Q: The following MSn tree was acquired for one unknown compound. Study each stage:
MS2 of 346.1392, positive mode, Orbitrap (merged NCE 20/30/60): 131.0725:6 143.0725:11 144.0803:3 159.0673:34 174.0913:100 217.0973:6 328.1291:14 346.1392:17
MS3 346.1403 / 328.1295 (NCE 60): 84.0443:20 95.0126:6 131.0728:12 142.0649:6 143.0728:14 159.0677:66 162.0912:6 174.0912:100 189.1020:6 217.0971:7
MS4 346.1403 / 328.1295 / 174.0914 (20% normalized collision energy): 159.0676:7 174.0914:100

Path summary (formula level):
C17H20N3O5+, minus H2O gives C17H18N3O4+, minus C6H6N2O3 gives C11H12NO+
{"adduct": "[M+H]+", "formula": "C17H19N3O5", "class": "Organoheterocyclic compounds / Azolidines", "smiles": "COc1ccc2[nH]cc(CCN3C(=O)NC(CCC(=O)O)C3=O)c2c1"}
